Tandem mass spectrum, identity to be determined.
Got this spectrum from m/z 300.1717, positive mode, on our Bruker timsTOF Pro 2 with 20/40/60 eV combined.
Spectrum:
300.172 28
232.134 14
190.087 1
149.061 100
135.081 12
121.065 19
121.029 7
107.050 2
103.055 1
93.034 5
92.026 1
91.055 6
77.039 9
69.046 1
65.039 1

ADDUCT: [M+H]+
NEUTRAL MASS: 299.1634
PRECURSOR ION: C17H22N3O2+
FRAGMENTS: 232.134 C14H18NO2+; 149.061 C9H9O2+; 121.065 C8H9O+; 121.029 C7H5O2+; 93.034 C6H5O+; 91.055 C7H7+; 77.039 C6H5+
DIAGNOSTIC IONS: 77.039 = phenyl
FORMULA: C17H21N3O2
RDBE: 9
GROUPS: amide, benzene ring, piperidine, imidazole
SMILES: CCOc1cccc(C(=O)N2CCC(n3ccnc3)CC2)c1
